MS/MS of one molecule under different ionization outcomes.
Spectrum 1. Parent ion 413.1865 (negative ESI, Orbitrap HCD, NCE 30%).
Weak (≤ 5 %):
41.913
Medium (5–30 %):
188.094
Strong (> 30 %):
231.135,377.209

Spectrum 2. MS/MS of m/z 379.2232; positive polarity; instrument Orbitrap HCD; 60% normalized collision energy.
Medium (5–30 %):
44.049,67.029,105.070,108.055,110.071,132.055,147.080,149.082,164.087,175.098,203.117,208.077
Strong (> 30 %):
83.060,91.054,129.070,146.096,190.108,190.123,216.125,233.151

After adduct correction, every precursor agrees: 378.2171 from 413.1865 as [M+Cl]-, 378.2159 from 379.2232 as [M+H]+.
formula	C21H26N6O
fragments	from the [M+Cl]- precursor, 377.209 C21H25N6O-, 231.135 C11H15N6-, 188.094 C9H10N5-
smiles	Cc1nc(NCCNC(=O)CCCc2ccccc2)cc(-n2ccnc2C)n1
